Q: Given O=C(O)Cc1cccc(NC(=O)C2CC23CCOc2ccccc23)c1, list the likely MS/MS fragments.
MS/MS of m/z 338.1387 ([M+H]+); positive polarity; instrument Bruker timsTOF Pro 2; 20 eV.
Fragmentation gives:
ProductMz & Abundance % & annotation \\
107.049 & 3 & C7H7O+ \\
146.061 & 4 & C9H8NO+ \\
147.081 & 3 & C10H11O+ \\
159.081 & 5 & C11H11O+ \\
186.092 & 12 & C12H12NO+ \\
187.076 & 6 & C12H11O2+ \\
198.092 & 3 & C13H12NO+ \\
264.139 & 2 & C18H18NO+ \\
292.134 & 100 & C19H18NO2+ \\
338.140 & 25 & C20H20NO4+ \\
Ion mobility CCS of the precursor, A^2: 176.8
